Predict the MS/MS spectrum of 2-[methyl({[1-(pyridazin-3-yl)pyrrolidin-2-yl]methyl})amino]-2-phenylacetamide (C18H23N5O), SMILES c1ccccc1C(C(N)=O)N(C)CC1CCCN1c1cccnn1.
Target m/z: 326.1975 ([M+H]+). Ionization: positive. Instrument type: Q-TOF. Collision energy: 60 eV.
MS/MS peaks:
81.0449 | 5 <C4H5N2+> / 96.0559 | 7 <C4H6N3+> / 107.0608 | 6 <C6H7N2+> / 108.0559 | 20 <C5H6N3+> / 120.0559 | 68 <C6H6N3+> / 133.0653 | 8 <C9H9O+> / 134.0718 | 28 <C7H8N3+> / 162.1031 | 100 <C9H12N3+>
